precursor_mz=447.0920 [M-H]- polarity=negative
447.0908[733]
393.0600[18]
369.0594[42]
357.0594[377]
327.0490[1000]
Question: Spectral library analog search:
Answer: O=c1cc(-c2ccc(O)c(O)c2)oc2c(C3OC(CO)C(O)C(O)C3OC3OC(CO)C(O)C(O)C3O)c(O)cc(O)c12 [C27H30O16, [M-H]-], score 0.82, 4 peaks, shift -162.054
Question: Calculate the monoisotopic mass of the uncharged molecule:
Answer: 448.1006
Question: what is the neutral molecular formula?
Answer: C21H20O11
Question: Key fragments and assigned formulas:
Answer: 369.0594 C19H13O8-; 357.0594 C18H13O8-; 327.0490 C17H11O7-
Question: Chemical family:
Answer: Phenylpropanoids and polyketides > Flavonoids > Flavonoid glycosides
Question: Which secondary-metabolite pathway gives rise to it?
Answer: Shikimates and Phenylpropanoids > Flavonoids
Question: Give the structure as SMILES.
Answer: O=c1cc(-c2ccc(O)c(O)c2)oc2c(C3OC(CO)C(O)C(O)C3O)c(O)cc(O)c12
Question: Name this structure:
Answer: Orientin
Question: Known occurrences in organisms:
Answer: Passiflora incarnata, Vitex polygama, among others
Question: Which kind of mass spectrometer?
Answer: Orbitrap ID-X
Question: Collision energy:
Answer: NCE 20%
